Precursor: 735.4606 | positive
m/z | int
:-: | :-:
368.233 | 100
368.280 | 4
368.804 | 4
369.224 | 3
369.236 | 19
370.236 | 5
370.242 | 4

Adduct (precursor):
[2M+H]+
Suggest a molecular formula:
C22H29N3O2
Main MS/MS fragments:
368.233 C22H30N3O2+
Instrument:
Bruker timsTOF Pro 2
Energy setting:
40 eV
Collision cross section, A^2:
270.3
